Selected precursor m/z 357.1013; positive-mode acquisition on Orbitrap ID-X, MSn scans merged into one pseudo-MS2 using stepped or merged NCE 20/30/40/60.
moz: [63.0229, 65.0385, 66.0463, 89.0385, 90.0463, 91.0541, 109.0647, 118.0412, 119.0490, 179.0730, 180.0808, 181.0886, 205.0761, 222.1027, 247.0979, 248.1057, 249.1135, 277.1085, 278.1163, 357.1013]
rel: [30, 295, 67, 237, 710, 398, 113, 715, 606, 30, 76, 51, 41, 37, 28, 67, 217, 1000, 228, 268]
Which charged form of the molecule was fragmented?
[M+H]+
What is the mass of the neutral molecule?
356.0943
Formulas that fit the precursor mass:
C17H16N4O3S (-0.8 ppm), C11H15F3N4O6 (-1.0 ppm), C12H16F4N4O2S (+2.8 ppm), C13H19ClF2N2O5 (-2.9 ppm), C10H18F5N2O4P (+4.5 ppm); 55 CHNOPSFCl formulas within 5 ppm
Neutral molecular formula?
C17H16N4O3S
Major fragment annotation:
277.1085 C16H13N4O+; 119.0490 C8H7O+; 118.0412 C8H6O+; 91.0541 C7H7+; 90.0463 C7H6+
Ring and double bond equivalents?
12
Putative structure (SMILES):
CS(=O)(=O)Cc1ccc(C(=O)Nc2cccc(-c3ncn[nH]3)c2)cc1
